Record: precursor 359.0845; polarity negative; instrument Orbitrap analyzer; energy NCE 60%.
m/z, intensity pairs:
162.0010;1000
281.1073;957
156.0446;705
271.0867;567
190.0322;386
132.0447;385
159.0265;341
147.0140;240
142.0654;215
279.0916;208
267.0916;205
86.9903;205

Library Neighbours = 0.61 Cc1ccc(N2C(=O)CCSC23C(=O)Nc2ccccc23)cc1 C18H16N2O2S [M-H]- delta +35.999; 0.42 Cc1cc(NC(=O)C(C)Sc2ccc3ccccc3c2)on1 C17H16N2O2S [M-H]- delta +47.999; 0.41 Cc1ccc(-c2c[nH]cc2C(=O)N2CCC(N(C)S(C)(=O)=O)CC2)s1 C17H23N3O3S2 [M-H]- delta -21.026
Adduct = [M-H]-
Formula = C21H16N2O2S
Fragments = 281.1073 C20H13N2-, 271.0867 C18H11N2O-, 190.0322 C10H8NOS-, 162.0010 C8H4NOS-, 159.0265 C10H7S-, 147.0140 C8H5NS-, 142.0654 C10H8N-, 132.0447 C8H6NO-
Smiles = CC1SC2(C(=O)Nc3ccccc32)N(c2ccc3ccccc3c2)C1=O
